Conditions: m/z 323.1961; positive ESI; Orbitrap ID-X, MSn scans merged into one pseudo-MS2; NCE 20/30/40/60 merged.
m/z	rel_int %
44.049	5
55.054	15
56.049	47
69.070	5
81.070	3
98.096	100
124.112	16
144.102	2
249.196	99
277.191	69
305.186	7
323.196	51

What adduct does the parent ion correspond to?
[M+H]+
Molecular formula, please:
C17H26N2O4
Which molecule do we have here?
Perindoprilat Lactam A
Structure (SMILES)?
CCCC(C(=O)O)N1C(=O)C2CC3CCCCC3N2C(=O)C1C
